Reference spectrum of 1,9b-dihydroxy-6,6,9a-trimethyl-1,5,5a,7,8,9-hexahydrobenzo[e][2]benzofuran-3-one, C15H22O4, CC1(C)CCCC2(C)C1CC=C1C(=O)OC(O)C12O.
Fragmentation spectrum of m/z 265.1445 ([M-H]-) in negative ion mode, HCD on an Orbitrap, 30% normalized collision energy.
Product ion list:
- LARGE (>30%): 71.014 [C3H3O2-] 221.154 [C14H21O2-] 265.143 [C15H21O4-]
- MEDIUM (5-30%): 185.133 [C14H17-] 203.144 [C14H19O-] 237.149 [C14H21O3-]
- SMALL (<5%): 41.003 [C2HO-] 43.019 [C2H3O-] 191.144 [C13H19O-] 193.159 [C13H21O-] 219.139 [C14H19O2-]
